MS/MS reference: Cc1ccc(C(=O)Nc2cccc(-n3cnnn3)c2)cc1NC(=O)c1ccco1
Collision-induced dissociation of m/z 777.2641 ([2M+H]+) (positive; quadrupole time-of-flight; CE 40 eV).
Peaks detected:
intense [over 30%]: 228.066,249.114,95.013,361.131,134.061
moderate [5 to 30%]: 343.120,389.136
